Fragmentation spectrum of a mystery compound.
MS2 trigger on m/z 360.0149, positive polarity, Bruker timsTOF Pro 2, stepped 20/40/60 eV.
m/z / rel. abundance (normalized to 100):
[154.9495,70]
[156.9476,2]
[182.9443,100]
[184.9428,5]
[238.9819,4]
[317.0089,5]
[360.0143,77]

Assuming [M+H]+, subtracting the adduct gives 360.0149 - 1.0073 = 359.0076 Da for the neutral.
The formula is C16H11BrFN3O (+1.9 ppm, RDBE 12).
Here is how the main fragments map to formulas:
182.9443 C7H4BrO+, loss of C9H8FN3
154.9495 C6H4Br+, loss of C10H8FN3O
Possible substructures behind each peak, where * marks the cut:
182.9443 *C(=O)c1cccc(Br)c1
154.9495 *c1cccc(Br)c1
Conclusion: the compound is O=C(Nc1cnn(-c2ccccc2F)c1)c1cccc(Br)c1, formula C16H11BrFN3O.
